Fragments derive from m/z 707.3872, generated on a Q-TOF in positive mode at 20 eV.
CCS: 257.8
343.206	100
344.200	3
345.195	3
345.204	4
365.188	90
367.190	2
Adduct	[2M+Na]+
Formula	C17H30N2O3S
Precursor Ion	C34H60N4NaO6S2+
